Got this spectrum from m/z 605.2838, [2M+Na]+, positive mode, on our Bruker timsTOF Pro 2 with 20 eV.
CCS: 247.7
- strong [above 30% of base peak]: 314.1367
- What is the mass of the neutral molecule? 291.1471
- What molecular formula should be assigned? C16H21NO4
- Major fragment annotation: 314.1367 C16H21NNaO4+
